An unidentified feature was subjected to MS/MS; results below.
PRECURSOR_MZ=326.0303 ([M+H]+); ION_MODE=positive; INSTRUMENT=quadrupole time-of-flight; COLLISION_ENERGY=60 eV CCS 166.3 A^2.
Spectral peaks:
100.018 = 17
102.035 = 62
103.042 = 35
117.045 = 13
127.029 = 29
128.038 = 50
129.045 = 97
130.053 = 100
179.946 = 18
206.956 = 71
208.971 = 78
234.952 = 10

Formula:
C13H13BrFN3O
Substructures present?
amide, benzene ring, aryl bromide
Annotated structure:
CC(C)(CF)NC(=O)c1cc(Br)c2nccnc2c1
Best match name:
8-bromo-N-(1-fluoro-2-methylpropan-2-yl)quinoxaline-6-carboxamide
